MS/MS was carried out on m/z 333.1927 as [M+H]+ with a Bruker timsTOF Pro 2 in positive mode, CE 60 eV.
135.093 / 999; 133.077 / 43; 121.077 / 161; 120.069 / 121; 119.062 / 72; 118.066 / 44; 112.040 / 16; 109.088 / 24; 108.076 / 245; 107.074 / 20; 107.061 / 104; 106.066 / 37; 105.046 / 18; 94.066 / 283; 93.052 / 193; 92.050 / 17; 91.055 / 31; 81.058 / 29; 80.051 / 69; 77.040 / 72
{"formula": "C17H24N4O3", "name": "2-methyl-N-(1-methyl-2,5-dioxopyrrolidin-3-yl)-N-propyl-4,5,6,7-tetrahydro-2H-indazole-4-carboxamide", "smiles": "CCCN(C(=O)C1CCCc2nn(C)cc21)C1CC(=O)N(C)C1=O"}
